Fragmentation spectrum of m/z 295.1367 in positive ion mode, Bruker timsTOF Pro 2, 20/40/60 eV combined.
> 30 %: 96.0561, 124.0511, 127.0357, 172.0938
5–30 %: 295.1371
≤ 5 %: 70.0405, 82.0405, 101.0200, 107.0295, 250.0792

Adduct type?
[M+H]+
Neutral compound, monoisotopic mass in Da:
294.1292
Precursor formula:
C14H17F2N4O+
List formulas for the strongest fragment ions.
172.0938 C9H12F2N+; 127.0357 C7H5F2+; 124.0511 C5H6N3O+; 96.0561 C4H6N3+
m/z 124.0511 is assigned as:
C5H6N3O+
Neutral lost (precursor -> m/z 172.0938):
C5H5N3O
Neutral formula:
C14H16F2N4O
What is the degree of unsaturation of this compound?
8
Groups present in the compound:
amide; benzene ring; aryl fluoride
Can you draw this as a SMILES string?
CCN(Cc1c(F)cccc1F)C(=O)CCc1nnc[nH]1
